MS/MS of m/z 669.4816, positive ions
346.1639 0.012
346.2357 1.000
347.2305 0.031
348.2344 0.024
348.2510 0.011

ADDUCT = [2M+Na]+
FORMULA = C19H33NO3
FRAGMENTS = 346.2357 C19H33NNaO3+
INSTRUMENT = Bruker timsTOF Pro 2
COLLISION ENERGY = 40 eV
CCS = 261.1
